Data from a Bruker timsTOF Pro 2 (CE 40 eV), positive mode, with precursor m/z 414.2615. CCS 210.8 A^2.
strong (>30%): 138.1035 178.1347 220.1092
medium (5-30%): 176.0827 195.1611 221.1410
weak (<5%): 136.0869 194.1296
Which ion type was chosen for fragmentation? [M+H]+
Formula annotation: C21H31N7O2
Groups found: aniline nitrogen, urea, pyridine, morpholine
Molecular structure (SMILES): CCC(NC(=O)Nc1ccc(N2CCOCC2)nc1C)c1nnc2n1CCCCC2
